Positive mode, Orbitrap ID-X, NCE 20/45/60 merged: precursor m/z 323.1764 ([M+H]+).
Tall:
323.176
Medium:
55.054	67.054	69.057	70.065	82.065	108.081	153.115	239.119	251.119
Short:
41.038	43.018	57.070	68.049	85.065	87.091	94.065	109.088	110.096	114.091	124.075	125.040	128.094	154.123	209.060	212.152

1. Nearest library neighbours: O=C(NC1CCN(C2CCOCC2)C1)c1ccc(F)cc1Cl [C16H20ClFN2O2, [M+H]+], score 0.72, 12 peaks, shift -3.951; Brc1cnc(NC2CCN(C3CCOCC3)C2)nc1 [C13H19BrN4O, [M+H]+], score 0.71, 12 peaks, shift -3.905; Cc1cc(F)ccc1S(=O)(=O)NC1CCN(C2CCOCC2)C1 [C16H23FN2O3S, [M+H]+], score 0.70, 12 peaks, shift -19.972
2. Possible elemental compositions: C15H25F3N2S (+0.2 ppm), C17H23FN2O3 (-0.5 ppm), C13H22N8S (+1.0 ppm), C11H24FN6O2P (+2.7 ppm), C20H22N2O2 (+3.1 ppm); 15 CHNOPSFCl formulas within 5 ppm
3. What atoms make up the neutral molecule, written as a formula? C17H23FN2O3
4. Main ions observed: 251.119 C13H16FN2O2+, 239.119 C12H16FN2O2+, 153.115 C9H15NO+, 82.065 C5H8N+, 70.065 C4H8N+, 69.057 C4H7N+, 67.054 C5H7+, 55.054 C4H7+
5. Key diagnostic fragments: 70.065 = pyrrolinium (proline/pyrrolidine immonium); 57.070 = butyl cation
6. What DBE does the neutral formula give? 7
7. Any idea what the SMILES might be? C1CC(NC(=O)COc2ccc(F)cc2)CN1C1CCOCC1
